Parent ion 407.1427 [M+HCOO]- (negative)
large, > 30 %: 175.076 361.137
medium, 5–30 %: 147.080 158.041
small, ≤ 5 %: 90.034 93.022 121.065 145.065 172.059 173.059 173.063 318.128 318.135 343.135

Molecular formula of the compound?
C19H20F2N2O3
Ring/double-bond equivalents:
10
Structure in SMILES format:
Cc1cc2c(cc1C)OC(C(=O)NCc1ccnc(OCC(F)F)c1)C2
Instrument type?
Bruker timsTOF Pro 2
Energy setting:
20/40/60 eV combined
Collision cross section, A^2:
205.2
